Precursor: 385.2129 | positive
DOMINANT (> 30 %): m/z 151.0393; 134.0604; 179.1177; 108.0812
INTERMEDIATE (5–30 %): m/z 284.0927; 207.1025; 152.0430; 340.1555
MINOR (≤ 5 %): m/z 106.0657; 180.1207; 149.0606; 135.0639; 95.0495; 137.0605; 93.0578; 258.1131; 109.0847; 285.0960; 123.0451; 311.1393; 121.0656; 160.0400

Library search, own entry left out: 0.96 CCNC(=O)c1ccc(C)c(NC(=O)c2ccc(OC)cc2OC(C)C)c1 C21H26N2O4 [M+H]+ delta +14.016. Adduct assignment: [M+H]+. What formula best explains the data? C22H28N2O4. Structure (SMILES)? CCNC(=O)c1ccc(C)c(NC(=O)c2ccc(OC)cc2OCC(C)C)c1. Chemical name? N-ethyl-3-[4-methoxy-2-(2-methylpropoxy)benzamido]-4-methylbenzamide. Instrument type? Bruker timsTOF Pro 2. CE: 40 eV. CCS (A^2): 201.3.
